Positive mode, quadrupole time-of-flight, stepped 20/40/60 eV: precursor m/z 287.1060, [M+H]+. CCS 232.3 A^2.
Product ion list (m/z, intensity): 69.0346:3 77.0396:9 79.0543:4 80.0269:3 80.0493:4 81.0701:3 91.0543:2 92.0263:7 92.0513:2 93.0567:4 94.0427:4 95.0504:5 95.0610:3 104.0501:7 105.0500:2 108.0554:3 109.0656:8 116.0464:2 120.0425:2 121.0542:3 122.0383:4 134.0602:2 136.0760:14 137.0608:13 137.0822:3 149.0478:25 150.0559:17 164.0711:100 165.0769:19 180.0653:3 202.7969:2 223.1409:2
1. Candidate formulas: C12H18N2O4S (0.0 ppm), C15H15ClN4 (+0.7 ppm), C12H24ClFS2 (-1.7 ppm), C11H21F2O2PS (+6.7 ppm), C9H17ClF2N4O2 (-7.3 ppm); 43 CHNOPSFCl formulas within 10 ppm
2. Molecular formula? C12H18N2O4S
3. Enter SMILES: S(=O)(=O)(N(C)CC)N1CCOc2ccc(OC)cc21
